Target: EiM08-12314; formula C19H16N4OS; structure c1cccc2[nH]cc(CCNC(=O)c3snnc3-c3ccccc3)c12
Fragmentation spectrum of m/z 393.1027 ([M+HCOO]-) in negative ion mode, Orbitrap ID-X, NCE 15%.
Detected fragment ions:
pk 347.0951 27, pk 185.0706 64, pk 133.0107 100, pk 41.9980 14 CNO-
